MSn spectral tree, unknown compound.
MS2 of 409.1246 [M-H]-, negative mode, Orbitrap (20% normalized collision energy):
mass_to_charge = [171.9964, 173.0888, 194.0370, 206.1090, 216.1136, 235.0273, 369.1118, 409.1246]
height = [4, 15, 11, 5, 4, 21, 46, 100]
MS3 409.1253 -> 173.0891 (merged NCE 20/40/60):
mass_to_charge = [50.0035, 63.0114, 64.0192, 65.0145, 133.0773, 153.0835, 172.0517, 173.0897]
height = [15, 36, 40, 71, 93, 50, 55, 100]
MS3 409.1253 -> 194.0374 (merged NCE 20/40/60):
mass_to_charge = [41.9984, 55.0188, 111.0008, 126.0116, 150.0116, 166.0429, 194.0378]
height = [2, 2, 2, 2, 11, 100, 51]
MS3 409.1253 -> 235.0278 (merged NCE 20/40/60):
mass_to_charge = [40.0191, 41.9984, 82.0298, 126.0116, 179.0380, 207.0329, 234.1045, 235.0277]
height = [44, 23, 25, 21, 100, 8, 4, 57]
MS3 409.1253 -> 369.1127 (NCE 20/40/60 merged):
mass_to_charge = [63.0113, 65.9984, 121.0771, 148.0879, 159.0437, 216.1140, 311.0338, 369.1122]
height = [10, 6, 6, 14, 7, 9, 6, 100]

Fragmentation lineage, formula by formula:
C19H20ClF2N4O2- -(C11H9ClN2O2)-> C8H11F2N2-
C19H20ClF2N4O2- -(C11H15ClFN)-> C8H5FN3O2-
C19H20ClF2N4O2- -(C8H12F2N2)-> C11H8ClN2O2-
C19H20ClF2N4O2- -(F2H2)-> C19H18ClN4O2-
FORMULA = C19H21ClF2N4O2
SMILES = CC(C)Cn1ncc(C(=O)NC2CCN(c3ccc(Cl)cc3)C2=O)c1C(F)F
